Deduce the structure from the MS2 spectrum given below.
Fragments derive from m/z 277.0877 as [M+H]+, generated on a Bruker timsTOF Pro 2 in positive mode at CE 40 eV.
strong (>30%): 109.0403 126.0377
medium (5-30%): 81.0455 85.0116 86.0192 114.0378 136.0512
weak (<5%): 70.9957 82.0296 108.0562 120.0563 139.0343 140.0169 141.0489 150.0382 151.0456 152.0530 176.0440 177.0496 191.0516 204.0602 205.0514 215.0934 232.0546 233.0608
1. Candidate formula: C11H12N6OS
2. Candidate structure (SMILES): Cc1nc(Cn2nnc3c(cnn3C)c2=O)sc1C
3. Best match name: 3-[(4,5-dimethyl-1,3-thiazol-2-yl)methyl]-7-methyl-3H,4H,7H-pyrazolo[3,4-d][1,2,3]triazin-4-one
